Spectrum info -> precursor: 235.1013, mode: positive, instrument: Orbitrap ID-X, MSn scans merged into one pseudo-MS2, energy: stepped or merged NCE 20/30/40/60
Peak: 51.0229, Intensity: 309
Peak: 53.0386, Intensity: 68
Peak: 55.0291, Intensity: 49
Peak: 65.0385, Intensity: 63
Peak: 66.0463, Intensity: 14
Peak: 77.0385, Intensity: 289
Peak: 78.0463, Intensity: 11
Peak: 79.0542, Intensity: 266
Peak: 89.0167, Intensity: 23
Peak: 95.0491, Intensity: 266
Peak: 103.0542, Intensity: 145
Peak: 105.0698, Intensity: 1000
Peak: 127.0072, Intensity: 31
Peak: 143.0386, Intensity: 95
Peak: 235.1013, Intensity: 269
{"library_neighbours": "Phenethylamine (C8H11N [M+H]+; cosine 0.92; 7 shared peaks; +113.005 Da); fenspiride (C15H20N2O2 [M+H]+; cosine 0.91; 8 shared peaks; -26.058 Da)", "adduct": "[M+H]+", "neutral_mass": "234.0939", "formula": "C11H14N4S", "smiles": "CSc1n[nH]c(NCc2cccc(C)c2)n1"}
